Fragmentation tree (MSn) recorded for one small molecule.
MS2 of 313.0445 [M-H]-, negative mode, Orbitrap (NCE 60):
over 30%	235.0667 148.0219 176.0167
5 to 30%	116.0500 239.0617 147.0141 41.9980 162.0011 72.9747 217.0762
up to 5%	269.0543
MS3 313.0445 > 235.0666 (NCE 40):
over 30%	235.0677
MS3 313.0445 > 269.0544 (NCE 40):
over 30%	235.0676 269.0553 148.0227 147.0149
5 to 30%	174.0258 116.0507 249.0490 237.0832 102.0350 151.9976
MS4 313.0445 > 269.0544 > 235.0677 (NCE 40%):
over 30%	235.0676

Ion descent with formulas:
C16H10FN2O2S- -(CH2O2S)-> C15H8FN2-
C16H10FN2O2S- -(CO2)-> C15H10FN2S- -(H2S)-> C15H8FN2-
formula: C16H11FN2O2S
smiles: O=C1CSC2(C(=O)Nc3ccccc32)N1c1cccc(F)c1
